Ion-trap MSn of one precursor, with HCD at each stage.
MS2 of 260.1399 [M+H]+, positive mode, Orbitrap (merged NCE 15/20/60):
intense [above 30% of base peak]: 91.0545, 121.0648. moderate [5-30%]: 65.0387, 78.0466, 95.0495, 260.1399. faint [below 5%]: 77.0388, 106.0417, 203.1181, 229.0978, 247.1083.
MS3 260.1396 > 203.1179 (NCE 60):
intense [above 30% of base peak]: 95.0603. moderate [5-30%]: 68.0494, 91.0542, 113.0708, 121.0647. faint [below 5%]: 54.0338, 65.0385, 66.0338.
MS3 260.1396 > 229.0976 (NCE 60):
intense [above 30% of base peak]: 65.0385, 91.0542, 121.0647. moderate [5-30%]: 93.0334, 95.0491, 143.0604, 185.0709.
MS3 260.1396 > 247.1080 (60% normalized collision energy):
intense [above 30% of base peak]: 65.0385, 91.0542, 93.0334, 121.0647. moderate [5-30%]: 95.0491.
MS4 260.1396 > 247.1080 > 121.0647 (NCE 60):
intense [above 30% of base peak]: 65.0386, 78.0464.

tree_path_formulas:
C14H18N3O2+ -(C2H3NO)-> C12H15N2O+
C14H18N3O2+ -(CH5N)-> C13H13N2O2+
1. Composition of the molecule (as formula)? C14H17N3O2
2. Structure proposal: COc1cccc(CN(C)C(=O)c2[nH]ncc2C)c1
